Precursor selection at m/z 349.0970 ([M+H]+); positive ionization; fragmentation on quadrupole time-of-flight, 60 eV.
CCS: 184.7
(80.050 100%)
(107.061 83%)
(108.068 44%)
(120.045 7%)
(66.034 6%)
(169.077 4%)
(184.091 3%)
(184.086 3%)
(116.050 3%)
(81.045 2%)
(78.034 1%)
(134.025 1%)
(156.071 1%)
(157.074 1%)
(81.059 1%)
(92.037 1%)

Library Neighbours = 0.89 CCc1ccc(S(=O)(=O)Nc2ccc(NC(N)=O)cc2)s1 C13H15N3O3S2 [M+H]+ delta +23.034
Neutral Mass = 348.0892
Formula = C15H16N4O4S
Precursor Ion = C15H17N4O4S+
Fragments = 120.045 C7H6NO+, 107.061 C6H7N2+
Smiles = Cc1cnc(Cn2c(=O)oc3cc(S(=O)(=O)N(C)C)ccc32)cn1
